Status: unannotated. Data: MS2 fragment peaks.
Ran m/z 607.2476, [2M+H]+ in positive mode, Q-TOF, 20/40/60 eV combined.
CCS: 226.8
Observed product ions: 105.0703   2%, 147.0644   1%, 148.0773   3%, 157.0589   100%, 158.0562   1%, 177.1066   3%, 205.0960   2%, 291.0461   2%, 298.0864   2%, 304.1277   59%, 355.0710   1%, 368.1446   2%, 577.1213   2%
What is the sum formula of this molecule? C13H16F3N3O2
Inferred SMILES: O=C(CNC(=O)NCCc1ccccc1)NCC(F)(F)F
Q: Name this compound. 2-{[(2-phenylethyl)carbamoyl]amino}-N-(2,2,2-trifluoroethyl)acetamide
